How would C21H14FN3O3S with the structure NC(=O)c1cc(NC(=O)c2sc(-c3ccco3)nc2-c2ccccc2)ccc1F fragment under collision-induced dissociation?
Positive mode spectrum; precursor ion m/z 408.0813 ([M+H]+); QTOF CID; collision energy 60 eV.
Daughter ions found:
strong (>30%): 133.011
medium (5-30%): 89.039 91.055 164.015 [C8H3FNO2+] 167.073 182.060 198.038 [C12H8NS+] 199.045 [C12H9NS+] 200.053 [C12H10NS+] 226.033 254.028
weak (<5%): 154.065
